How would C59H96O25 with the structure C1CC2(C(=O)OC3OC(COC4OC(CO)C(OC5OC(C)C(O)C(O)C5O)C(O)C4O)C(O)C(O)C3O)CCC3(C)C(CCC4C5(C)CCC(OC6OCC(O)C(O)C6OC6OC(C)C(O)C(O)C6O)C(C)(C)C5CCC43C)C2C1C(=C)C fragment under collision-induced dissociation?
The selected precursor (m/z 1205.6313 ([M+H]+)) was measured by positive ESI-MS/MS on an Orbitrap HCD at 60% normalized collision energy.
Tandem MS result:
strong (>30%): 71.049 [C4H7O+] 83.049 [C5H7O+] 85.028 [C4H5O2+]
